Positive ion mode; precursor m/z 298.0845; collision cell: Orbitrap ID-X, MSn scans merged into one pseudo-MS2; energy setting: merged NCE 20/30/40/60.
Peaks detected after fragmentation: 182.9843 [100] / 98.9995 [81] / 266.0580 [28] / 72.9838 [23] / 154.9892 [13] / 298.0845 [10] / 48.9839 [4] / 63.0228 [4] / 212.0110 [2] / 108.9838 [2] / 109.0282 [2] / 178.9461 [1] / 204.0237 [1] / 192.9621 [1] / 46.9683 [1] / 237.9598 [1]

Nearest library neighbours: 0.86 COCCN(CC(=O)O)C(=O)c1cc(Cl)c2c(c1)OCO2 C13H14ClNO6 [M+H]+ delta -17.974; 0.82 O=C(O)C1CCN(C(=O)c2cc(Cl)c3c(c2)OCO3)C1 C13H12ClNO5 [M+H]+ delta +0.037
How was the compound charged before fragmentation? [M+H]+
If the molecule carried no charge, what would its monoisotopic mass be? 297.0768
Candidate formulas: C7H16ClN7O2S (-0.8 ppm), C13H16FN3S2 (+0.9 ppm), C14H16ClNO4 (+1.5 ppm), C13H16NO5P (+2.1 ppm), C9H17Cl2N5O2 (+4.4 ppm); 23 CHNOPSFCl formulas within 5 ppm
Provide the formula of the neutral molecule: C14H16ClNO4
Write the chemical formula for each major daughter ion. 266.0580 C13H13ClNO3+, 182.9843 C8H4ClO3+, 154.9892 C7H4ClO2+, 63.0228 C5H3+
Functional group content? carboxylic acid; amide; methoxy; benzene ring; piperidine; aryl chloride
Structure, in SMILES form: C1CC(OC)CCN1C(=O)c1ccc(C(=O)O)cc1Cl
